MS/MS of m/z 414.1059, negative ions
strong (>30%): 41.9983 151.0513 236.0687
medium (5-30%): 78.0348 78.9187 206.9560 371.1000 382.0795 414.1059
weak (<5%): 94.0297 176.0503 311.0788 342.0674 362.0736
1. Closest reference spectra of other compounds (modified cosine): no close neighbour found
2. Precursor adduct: [M-H]-
3. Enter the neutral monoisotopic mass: 415.1144
4. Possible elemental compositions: C19H27ClNO3PS (-1.5 ppm), C21H16F3N3O3 (-2.9 ppm), C12H18N9O6P (+3.4 ppm); 100 CHNOPSFCl formulas within 5 ppm
5. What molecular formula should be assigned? C21H16F3N3O3
6. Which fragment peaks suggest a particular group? 41.9983 = cyanate
7. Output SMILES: COc1ccncc1C(=O)NC(=O)Nc1ccc(-c2ccccc2)c(C(F)(F)F)c1
8. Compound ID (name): S1P1 Agonist III
9. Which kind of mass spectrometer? Orbitrap ID-X, MSn scans merged into one pseudo-MS2
10. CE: NCE 15/20/40/60 merged
